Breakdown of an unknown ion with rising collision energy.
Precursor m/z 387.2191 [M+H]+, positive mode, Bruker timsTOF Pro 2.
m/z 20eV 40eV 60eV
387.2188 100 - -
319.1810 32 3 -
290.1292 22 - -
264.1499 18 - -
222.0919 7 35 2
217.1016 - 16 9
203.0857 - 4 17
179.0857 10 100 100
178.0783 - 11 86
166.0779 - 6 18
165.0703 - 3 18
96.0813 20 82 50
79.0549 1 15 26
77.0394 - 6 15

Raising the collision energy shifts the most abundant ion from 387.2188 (C24H27N4O+) to 179.0857 (C14H11+).
Fragments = 319.1810 C21H23N2O+; 290.1292 C18H16N3O+; 264.1499 C17H18N3+; 222.0919 C15H12NO+; 179.0857 C14H11+; 178.0783 C14H10+; 166.0779 C13H10+; 165.0703 C13H9+
Formula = C24H26N4O
Smiles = O=C(NCc1ccccc1-c1ccc(Cn2ccnc2)cc1)NC12CCCC1C2
Name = 3-{bicyclo[3.1.0]hexan-1-yl}-1-({4'-[(1H-imidazol-1-yl)methyl]-[1,1'-biphenyl]-2-yl}methyl)urea
